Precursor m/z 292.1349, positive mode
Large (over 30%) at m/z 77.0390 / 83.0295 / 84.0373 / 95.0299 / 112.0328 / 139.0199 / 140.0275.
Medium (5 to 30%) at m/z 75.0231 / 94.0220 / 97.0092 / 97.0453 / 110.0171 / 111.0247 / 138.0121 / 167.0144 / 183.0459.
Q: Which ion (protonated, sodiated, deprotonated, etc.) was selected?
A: [M+H]+
Q: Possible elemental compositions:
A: C9H18FN7OS (-0.5 ppm), C16H18FNO3 (+1.9 ppm), C11H22ClN5S (-2.8 ppm), C9H15F2N7O2 (+7.2 ppm), C13H22FNO3S (-9.7 ppm); 22 CHNOPSFCl formulas within 10 ppm
Q: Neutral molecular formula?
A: C16H18FNO3
Q: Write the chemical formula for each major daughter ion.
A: 140.0275 C7H5FO2+, 139.0199 C7H4FO2+, 112.0328 C6H5FO+, 95.0299 C6H4F+, 77.0390 C6H5+
Q: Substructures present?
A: amide, methoxy, benzene ring, aryl fluoride, alkyne
Q: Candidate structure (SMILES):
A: C#CCN(CC1CC1)C(=O)c1cc(OC)c(OC)cc1F
Q: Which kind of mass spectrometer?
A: Bruker timsTOF Pro 2
Q: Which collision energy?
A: 60 eV
Q: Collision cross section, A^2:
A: 165.5
